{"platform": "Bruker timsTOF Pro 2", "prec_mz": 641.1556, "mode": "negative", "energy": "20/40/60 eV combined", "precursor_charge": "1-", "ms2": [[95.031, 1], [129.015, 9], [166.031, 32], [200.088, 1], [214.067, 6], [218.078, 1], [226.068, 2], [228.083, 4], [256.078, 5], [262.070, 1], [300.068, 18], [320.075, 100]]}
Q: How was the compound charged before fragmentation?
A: [2M-H]-
Q: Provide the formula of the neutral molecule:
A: C16H13F2NO4
Q: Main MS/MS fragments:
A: 300.068 C16H11FNO4-, 256.078 C15H11FNO2-, 166.031 C8H5FNO2-
Q: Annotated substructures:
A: carboxylic acid, amide, benzene ring, aryl fluoride
Q: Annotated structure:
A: O=C(COc1ccc(F)cc1F)NCc1cccc(C(=O)O)c1
